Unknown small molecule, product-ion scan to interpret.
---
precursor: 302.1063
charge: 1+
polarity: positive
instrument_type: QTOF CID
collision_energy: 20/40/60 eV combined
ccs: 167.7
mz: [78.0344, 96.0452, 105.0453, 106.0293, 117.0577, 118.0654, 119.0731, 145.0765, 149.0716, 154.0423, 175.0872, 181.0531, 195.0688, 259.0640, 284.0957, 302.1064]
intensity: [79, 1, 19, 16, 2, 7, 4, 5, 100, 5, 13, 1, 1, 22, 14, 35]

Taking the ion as [M+H]+, the neutral mass is 302.1063 - 1.0073 = 301.0990 Da.
36 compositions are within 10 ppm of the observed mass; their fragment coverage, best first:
C16H16ClN3O +2.8 ppm, 100%
C15H16N3O2P +3.4 ppm, 100%
C11H13F2N5O3 +1.3 ppm, 99%
Fragments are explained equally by C16H16ClN3O and C15H16N3O2P; identified formula C16H16ClN3O (+2.8 ppm, RDBE 10).
Product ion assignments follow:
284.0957 C16H15ClN3+, loss of water (H2O)
259.0640 C14H12ClN2O+, loss of C2H5N
175.0872 C10H11N2O+, loss of C6H6ClN
154.0423 C8H9ClN+, loss of C8H8N2O
149.0716 C8H9N2O+, loss of C8H8ClN
118.0654 C8H8N+, loss of C8H9ClN2O
106.0293 C6H4NO+, loss of C10H13ClN2
105.0453 C6H5N2+, loss of C10H12ClNO
78.0344 C5H4N+, loss of C11H13ClN2O
Proposed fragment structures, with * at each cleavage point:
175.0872 *CCN(CC*)C(=O)c1ccccn1
106.0293 *C(=O)c1ccccn1
78.0344 *c1ccccn1
Answer: C16H16ClN3O, O=C(c1ccccn1)N1CCN(c2cccc(Cl)c2)CC1
